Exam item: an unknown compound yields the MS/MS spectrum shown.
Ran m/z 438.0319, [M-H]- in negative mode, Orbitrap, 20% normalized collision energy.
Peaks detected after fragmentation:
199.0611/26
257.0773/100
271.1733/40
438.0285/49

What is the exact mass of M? 439.0392
Q: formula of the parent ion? C18H13BrN7O2-
What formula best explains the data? C18H14BrN7O2
Q: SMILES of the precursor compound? COc1ccccc1Nc1nc2nonc2nc1NN=Cc1ccc(Br)cc1
